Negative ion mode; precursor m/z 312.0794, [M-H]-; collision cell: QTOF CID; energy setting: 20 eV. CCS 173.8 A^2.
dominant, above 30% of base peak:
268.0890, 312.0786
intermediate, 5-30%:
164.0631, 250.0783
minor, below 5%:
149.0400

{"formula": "C16H12FN3O3", "fragments": "268.0890 C15H11FN3O-, 250.0783 C15H9FN3-, 164.0631 C8H7FN3-", "smiles": "Cn1c(NC(=O)c2cccc(C(=O)O)c2)nc2cc(F)ccc21"}
